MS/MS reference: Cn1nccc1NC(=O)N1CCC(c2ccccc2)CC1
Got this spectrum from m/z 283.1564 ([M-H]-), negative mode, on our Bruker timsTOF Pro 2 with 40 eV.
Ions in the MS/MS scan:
107.0123 100 C4HN3O-
283.1576 46 C16H19N4O-
122.0362 44 C5H4N3O-
158.0968 37 C11H12N-
96.0562 22 C4H6N3-
94.0402 8 C4H4N3-
77.0404 8 C6H5-
154.0671 5 C11H8N-
81.0324 2
94.0279 2
CCS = 175.8
